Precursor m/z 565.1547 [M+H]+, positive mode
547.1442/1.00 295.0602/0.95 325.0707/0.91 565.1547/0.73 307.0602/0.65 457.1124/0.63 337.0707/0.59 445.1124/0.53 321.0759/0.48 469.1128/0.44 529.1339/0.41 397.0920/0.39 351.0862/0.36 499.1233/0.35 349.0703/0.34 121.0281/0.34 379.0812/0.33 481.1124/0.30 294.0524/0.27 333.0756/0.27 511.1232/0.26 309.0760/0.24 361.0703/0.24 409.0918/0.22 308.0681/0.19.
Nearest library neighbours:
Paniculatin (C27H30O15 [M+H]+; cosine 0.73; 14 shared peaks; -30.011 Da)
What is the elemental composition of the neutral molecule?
C26H28O14
Which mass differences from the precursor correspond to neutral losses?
H2O (water) to 547.1442
Compound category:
Phenylpropanoids and polyketides > Flavonoids > Flavonoid glycosides
What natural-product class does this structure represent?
Shikimates and Phenylpropanoids; Flavonoids; Flavones
Output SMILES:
O=c1cc(-c2ccc(O)cc2)oc2c(C3OCC(O)C(O)C3O)c(O)c(C3OC(CO)C(O)C(O)C3O)c(O)c12
Compound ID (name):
Vicenin 3
Found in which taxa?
Passiflora incarnata, Vitex polygama and 41 more
Instrument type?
Orbitrap ID-X, MSn scans merged into one pseudo-MS2
Collision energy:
merged NCE 15/20/30/40/60
